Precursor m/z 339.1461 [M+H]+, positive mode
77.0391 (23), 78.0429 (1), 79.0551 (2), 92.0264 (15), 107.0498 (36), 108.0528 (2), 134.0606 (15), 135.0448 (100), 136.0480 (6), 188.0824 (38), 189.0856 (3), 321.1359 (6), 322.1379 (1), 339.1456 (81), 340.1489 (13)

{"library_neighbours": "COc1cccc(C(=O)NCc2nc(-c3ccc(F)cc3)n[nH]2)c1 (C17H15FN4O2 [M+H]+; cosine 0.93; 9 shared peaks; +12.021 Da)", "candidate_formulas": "C11H24ClN6O2P (+0.4 ppm), C18H18N4O3 (+2.8 ppm), C10H22F4N4O2S (-3.4 ppm), C9H21F3N4O6 (-7.4 ppm); 53 CHNOPSFCl formulas within 10 ppm", "formula": "C18H18N4O3", "diagnostic_ions": "135.0448 = methylenedioxybenzyl or methoxybenzoyl, 77.0391 = phenyl", "smiles": "COc1ccc(-c2nc(CNC(=O)c3cccc(OC)c3)n[nH]2)cc1", "instrument": "Bruker timsTOF Pro 2", "collision_energy": "stepped 20/40/60 eV", "ccs": "185.9"}
